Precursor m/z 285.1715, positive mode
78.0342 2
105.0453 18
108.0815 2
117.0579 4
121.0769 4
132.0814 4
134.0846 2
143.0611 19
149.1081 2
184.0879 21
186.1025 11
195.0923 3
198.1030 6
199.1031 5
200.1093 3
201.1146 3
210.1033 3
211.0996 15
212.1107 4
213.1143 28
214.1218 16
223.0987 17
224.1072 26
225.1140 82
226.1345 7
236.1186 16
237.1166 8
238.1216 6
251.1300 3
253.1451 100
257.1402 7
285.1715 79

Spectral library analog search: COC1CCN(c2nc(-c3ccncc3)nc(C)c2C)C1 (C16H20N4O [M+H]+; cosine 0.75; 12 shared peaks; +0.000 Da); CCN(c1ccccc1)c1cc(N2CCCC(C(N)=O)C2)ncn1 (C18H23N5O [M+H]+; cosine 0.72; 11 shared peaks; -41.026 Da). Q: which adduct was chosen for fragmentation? [M+H]+. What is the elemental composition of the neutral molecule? C16H20N4O. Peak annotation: 253.1451 C15H17N4+; 236.1186 C15H14N3+; 225.1140 C13H13N4+; 223.0987 C13H11N4+; 213.1143 C12H13N4+; 184.0879 C11H10N3+; 143.0611 C9H7N2+; 105.0453 C6H5N2+. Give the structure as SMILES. COC1CCN(c2nc(-c3ccccn3)nc(C)c2C)C1. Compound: 4-[(3S)-3-methoxypyrrolidin-1-yl]-5,6-dimethyl-2-(pyridin-2-yl)pyrimidine. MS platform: Bruker timsTOF Pro 2. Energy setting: 40 eV. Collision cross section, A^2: 167.1.
